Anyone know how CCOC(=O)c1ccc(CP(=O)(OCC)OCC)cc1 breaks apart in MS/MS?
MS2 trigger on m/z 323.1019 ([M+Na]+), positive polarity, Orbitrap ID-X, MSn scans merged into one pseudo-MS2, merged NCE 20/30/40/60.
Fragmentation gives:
- High: 323.1017 [C14H21NaO5P+]
- Mid: 51.0229 / 77.0385 [C6H5+] / 79.0541 [C6H7+] / 105.0697 [C8H9+] / 138.9939
- Low: 95.0490 [C6H7O+]
